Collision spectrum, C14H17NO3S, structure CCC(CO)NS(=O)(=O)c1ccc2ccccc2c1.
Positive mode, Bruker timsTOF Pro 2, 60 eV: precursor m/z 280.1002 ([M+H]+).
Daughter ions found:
77.039=14.5 C6H5+
101.039=5.8
126.047=11.9 C10H6+
127.055=100.0 C10H7+
Collision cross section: 161.3
